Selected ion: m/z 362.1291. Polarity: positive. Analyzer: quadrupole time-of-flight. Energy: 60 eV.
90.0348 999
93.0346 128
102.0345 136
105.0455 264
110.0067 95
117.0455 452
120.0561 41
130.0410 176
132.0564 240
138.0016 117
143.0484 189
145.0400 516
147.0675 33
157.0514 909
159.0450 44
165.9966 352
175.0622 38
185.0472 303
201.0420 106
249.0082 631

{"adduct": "[M+H]+", "formula": "C16H19N5O3S", "fragments": "249.0082 C9H5N4O3S+, 185.0472 C9H5N4O+, 157.0514 C8H5N4+, 138.0016 C6H4NOS+, 93.0346 C6H5O+", "rdbe": "10", "smiles": "C(=O)(NC1CCC(C)CC1)c1nc2n(n1)-c1ccccc1S(=O)(=O)N2"}
